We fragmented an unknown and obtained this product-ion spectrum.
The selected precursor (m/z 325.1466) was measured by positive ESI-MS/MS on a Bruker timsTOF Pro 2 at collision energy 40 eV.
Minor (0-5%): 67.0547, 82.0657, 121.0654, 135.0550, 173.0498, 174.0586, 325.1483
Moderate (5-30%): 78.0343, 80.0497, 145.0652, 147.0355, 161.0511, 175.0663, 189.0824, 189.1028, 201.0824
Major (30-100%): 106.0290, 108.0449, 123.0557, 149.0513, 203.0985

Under [M+H]+, neutral M equals 325.1466 - 1.0073 = 324.1393 Da.
Taking C18H17FN4O from the 44 candidates at 10 ppm (+2.1 ppm error, RDBE 12).
Formulas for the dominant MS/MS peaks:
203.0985 C12H12FN2+, loss of C6H6N2O
149.0513 C8H6FN2+, loss of C10H12N2O
123.0557 C6H7N2O+, loss of C12H11FN2
108.0449 C6H6NO+, loss of C12H12FN3
106.0290 C6H4NO+, loss of C12H14FN3
Solution: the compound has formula C18H17FN4O and SMILES N#Cc1ccc(N2CCCC(NC(=O)c3cccnc3)C2)c(F)c1.
